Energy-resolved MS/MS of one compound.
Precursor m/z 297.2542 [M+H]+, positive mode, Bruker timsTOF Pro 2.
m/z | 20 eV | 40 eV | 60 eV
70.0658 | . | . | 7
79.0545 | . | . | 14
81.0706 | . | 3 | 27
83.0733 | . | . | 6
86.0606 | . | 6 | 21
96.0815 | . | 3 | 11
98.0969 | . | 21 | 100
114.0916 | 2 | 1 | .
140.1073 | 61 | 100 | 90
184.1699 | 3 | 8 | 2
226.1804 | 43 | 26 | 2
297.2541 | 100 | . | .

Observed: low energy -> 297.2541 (C17H33N2O2+) base peak; high energy -> 98.0969 (C6H12N+) base peak.
Write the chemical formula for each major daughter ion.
226.1804 C13H24NO2+; 140.1073 C8H14NO+; 98.0969 C6H12N+; 96.0815 C6H10N+; 86.0606 C4H8NO+; 81.0706 C6H9+; 79.0545 C6H7+
Give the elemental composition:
C17H32N2O2
Deduced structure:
CC(=O)N1CCN(CCCCC2CCOCC2)C(C)(C)C1
